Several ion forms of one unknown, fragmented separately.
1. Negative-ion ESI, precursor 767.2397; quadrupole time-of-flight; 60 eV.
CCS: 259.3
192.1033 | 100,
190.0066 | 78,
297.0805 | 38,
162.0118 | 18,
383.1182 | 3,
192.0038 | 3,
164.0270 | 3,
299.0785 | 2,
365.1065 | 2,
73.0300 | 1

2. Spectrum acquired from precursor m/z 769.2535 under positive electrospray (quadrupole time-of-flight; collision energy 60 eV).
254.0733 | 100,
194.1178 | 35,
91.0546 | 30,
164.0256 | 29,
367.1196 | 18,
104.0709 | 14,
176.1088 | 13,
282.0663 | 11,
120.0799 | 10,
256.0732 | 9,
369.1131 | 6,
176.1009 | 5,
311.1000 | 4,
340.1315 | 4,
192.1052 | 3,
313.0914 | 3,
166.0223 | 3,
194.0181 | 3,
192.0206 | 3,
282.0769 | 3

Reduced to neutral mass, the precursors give 384.1235 from 767.2397 as [2M-H]-, 384.1231 from 769.2535 as [2M+H]+.
Formula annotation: C21H21ClN2O3. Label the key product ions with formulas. from the [2M+H]+ precursor, 194.1178 C11H16NO2+, 176.1088 C11H14NO+, 164.0256 C9H7ClN+, 104.0709 C4H10NO2+, 91.0546 C7H7+. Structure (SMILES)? CC(CN(Cc1ccccc1)C(=O)Cc1c[nH]c2cc(Cl)ccc12)C(=O)O.
